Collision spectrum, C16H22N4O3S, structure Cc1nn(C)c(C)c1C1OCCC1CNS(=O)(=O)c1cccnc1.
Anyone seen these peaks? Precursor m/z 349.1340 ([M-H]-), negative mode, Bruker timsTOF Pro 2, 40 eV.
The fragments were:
strong (>30%): 157.0079 [C5H5N2O2S-] 141.9967 [C5H4NO2S-] 349.1328 [C16H21N4O3S-] 93.0450 [C5H5N2-]
medium (5-30%): 78.0341 [C5H4N-]
weak (<5%): 124.9938 149.1085 [C9H13N2-] 94.0292
CCS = 194.7
